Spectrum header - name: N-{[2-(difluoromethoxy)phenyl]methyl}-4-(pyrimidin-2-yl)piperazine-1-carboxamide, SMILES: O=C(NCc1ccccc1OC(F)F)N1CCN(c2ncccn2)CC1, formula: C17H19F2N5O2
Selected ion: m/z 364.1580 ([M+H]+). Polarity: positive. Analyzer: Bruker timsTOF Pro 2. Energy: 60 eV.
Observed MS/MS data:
[78.0339,4] | [79.0291,11] | [80.0496,12] | [81.0469,5] | [83.0289,3] | [95.0609,14] | [96.0567,7] | [106.0402,2] | [107.0498,3] | [109.0453,19] | [120.0560,4] | [121.0525,2] | [122.0718,100] | [133.0636,5] | [148.0875,13] | [149.0836,13]
